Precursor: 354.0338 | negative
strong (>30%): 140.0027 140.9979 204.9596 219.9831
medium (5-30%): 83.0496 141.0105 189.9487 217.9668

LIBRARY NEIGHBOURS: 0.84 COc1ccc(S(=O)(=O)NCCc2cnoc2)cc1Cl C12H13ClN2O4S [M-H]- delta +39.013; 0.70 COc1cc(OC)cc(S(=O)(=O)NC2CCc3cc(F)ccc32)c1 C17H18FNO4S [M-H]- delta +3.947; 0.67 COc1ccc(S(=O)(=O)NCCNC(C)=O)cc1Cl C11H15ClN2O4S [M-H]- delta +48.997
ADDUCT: [M+Cl]-
NEUTRAL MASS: 319.0645
FORMULA: C13H18ClNO4S
FRAGMENTS: 219.9831 C7H7ClNO3S-, 83.0496 C5H7O-
SMILES: C1(C(O)CCNS(=O)(=O)c2ccc(OC)c(Cl)c2)CC1
INSTRUMENT: Orbitrap ID-X
COLLISION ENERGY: 60% (normalized)
